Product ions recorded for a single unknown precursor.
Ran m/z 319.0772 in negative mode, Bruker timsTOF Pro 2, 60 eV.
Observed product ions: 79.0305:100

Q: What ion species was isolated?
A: [M-H]-
Q: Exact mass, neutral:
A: 320.0840
Q: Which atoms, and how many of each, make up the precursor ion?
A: C15H13ClFN4O-
Q: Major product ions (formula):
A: 79.0305 C4H3N2-
Q: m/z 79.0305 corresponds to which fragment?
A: C4H3N2-
Q: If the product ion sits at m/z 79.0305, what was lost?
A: C11H10ClFN2O
Q: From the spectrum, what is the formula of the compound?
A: C15H14ClFN4O
Q: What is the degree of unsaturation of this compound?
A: 10
Q: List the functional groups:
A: amide; aniline nitrogen; benzene ring; pyrrolidine; aryl fluoride; aryl chloride
Q: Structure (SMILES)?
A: O=C(NC1CCN(c2ccc(F)c(Cl)c2)C1)c1ccnnc1
Q: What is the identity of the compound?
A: N-[1-(3-chloro-4-fluorophenyl)pyrrolidin-3-yl]pyridazine-4-carboxamide
